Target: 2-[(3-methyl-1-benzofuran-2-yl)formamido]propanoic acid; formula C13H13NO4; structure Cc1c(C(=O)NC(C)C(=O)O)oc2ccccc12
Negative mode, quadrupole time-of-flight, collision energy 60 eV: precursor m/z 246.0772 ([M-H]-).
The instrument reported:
133.066 100 C9H9O-; 93.035 60; 117.035 52 C8H5O-; 131.050 27 C9H7O-; 103.056 25 C8H7-; 130.044 8 C9H6O-; 119.052 6 C8H7O-; 131.056 4; 91.020 3; 158.063 2 C10H8NO-; 157.068 2.
CCS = 163.3
